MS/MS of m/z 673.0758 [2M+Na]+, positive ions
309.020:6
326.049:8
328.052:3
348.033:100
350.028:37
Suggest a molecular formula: C14H10ClF2N3O2
Which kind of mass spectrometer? Bruker timsTOF Pro 2
CE: stepped 20/40/60 eV
Collision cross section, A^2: 232.2
